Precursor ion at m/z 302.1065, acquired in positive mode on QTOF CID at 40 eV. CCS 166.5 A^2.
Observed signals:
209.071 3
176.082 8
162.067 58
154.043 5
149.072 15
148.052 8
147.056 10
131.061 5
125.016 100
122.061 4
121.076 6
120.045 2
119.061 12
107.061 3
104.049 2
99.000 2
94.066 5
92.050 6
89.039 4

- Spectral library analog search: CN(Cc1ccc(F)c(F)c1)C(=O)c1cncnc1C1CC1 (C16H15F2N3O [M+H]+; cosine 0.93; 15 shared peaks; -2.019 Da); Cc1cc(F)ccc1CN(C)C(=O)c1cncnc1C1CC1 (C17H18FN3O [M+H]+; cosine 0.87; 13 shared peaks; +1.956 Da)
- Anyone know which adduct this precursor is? [M+H]+
- Possible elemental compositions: C16H16ClN3O (+3.4 ppm), C8H20ClN5O3S (+5.6 ppm), C11H16ClF4N3 (+7.8 ppm), C10H23NO5S2 (-8.4 ppm); 35 CHNOPSFCl formulas within 10 ppm
- Identify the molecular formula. C16H16ClN3O
- So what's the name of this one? N-[(2-chlorophenyl)methyl]-4-cyclopropyl-N-methylpyrimidine-5-carboxamide
- Which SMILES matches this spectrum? CN(Cc1ccccc1Cl)C(=O)c1cncnc1C1CC1
